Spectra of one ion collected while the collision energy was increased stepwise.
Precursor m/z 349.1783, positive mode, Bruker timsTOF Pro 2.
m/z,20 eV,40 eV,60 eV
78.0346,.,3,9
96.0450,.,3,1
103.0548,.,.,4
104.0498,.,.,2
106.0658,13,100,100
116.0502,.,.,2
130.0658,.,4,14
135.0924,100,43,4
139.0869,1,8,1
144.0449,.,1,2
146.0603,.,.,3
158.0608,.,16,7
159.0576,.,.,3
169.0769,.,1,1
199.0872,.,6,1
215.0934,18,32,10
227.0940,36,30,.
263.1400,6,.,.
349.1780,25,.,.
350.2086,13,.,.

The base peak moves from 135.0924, C8H11N2+, at the lowest energy to 106.0658, C7H8N+, at the highest.
Adduct: [M+H]+
Fragments: 227.0940 C12H11N4O+, 215.0934 C11H11N4O+, 135.0924 C8H11N2+, 106.0658 C7H8N+
Formula: C19H20N6O
Smiles: Cc1ccc2c(c1)c(=O)n(C)c1nnc(CNC(C)c3ccccn3)n21
